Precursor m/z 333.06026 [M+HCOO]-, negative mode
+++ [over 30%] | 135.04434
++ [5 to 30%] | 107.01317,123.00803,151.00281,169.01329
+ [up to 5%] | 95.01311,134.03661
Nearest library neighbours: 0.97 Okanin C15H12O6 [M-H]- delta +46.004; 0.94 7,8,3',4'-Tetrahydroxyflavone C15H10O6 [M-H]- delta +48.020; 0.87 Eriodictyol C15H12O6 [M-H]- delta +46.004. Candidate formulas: C10H12F4O5 (-0.1 ppm), C13H11F3O4 (+3.9 ppm), C15H12O6 (-4.6 ppm); 28 CHNOPSFCl formulas within 5 ppm. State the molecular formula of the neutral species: C15H12O6. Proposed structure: c1(C2CC(=O)c3ccc(O)c(O)c3O2)ccc(O)c(O)c1. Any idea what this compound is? Isookanin. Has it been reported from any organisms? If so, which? Acacia papyrocarpa, Acacia melanoxylon, Acacia confusa. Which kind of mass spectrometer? Orbitrap ID-X. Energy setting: NCE 60%.
